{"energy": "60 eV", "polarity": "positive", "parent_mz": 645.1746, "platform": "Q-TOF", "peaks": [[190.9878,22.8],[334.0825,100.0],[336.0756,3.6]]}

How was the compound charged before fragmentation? [2M+Na]+
Monoisotopic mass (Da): 311.0924
Which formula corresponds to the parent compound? C15H18ClNO4
